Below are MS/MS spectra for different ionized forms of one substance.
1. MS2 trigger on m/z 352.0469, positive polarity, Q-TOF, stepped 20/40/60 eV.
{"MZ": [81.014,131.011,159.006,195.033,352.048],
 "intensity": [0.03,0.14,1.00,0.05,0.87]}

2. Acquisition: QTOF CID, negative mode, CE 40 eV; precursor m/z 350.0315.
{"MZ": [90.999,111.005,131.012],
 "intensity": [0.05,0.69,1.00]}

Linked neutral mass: 351.0396 from 352.0469 as [M+H]+, 351.0388 from 350.0315 as [M-H]-
1. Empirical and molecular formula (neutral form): C16H9ClF3N3O
2. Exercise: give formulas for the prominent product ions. from the [M-H]- precursor, 131.012 C6H2F3-; 111.005 C6HF2-; 90.999 C6F-
3. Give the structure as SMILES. O=C(Nc1ccnn1-c1cccc(Cl)c1)c1c(F)cc(F)cc1F
